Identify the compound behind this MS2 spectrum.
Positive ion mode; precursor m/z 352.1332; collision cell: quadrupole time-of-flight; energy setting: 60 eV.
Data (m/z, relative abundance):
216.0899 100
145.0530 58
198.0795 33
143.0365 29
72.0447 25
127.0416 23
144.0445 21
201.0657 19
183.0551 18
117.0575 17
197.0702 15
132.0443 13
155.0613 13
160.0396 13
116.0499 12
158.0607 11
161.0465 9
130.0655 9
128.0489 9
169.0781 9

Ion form [M+H]+; neutral M computed as 352.1332 - 1.0073 = 351.1259.
Elemental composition C16H21N3O4S (+1.8 ppm, RDBE 8), picked from 76 formulas within 10 ppm.
Product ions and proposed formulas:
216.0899 C12H12N2O2+, loss of C4H10NO2S
201.0657 C11H9N2O2+, loss of C5H13NO2S
197.0702 C12H9N2O+, loss of C4H13NO3S
183.0551 C11H7N2O+, loss of C5H15NO3S
155.0613 C10H7N2+, loss of C6H15NO4S
145.0530 C9H7NO+, loss of C7H15N2O3S
144.0445 C9H6NO+, loss of C7H16N2O3S
117.0575 C8H7N+, loss of C8H15N2O4S
72.0447 C3H6NO+, loss of C13H16N2O3S
Substructure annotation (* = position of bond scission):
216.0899 *c1ccc2nc(O)cc(C(=O)N(C)C)c2c1
197.0702 *c1ccc2nc(*)cc(C(=O)N(C)C)c2c1
145.0530 *c1ccc2nc(O)cc(*)c2c1
144.0445 *c1ccc2nc(O)cc(*)c2c1
Compound: CCN(CC)S(=O)(=O)c1ccc2nc(O)cc(C(=O)N(C)C)c2c1; Formula: C16H21N3O4S
